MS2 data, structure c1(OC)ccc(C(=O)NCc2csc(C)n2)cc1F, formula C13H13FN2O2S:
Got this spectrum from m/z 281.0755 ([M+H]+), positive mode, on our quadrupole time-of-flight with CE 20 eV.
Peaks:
[112.0221,26] / [153.0353,100] C8H6FO2+ /
[281.0764,17] C13H14FN2O2S+
